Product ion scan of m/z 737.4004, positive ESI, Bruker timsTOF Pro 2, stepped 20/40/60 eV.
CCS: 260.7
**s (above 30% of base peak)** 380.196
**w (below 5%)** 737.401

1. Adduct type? [2M+Na]+
2. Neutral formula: C20H27N3O3
